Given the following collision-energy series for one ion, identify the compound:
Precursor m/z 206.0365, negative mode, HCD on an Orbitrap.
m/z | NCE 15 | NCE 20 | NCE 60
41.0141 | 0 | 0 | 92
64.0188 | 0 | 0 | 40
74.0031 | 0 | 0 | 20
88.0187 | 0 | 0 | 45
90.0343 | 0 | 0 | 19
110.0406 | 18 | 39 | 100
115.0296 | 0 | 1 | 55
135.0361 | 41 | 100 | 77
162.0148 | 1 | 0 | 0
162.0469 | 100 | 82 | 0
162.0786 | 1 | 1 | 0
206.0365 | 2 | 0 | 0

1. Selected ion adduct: [M-H]-
2. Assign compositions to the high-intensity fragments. 162.0469 C8H5FN3-
3. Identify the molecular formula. C9H6FN3O2
4. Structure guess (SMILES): O=C(O)c1cnn(-c2ccc(F)cc2)n1
